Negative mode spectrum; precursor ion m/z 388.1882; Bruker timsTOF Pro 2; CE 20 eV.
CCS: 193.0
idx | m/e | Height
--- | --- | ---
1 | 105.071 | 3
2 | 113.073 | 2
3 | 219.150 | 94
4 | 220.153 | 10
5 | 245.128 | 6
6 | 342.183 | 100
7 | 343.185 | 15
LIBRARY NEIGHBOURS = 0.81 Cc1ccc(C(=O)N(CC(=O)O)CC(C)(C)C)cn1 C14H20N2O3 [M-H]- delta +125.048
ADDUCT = [M+HCOO]-
CANDIDATE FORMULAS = C12H25N9OS (-0.8 ppm), C19H25N3O3 (+1.2 ppm), C9H26FN9O2S (-4.1 ppm), C19H25F4N (-6.7 ppm), C12H30FN5OS2 (+7.0 ppm); 38 CHNOPSFCl formulas within 10 ppm
FORMULA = C19H25N3O3
FRAGMENTS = 342.183 C19H24N3O3-; 245.128 C14H17N2O2-; 219.150 C13H19N2O-
SMILES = Cc1ccccc1CC(C)(C)NC(=O)CNC(=O)NCc1ccco1
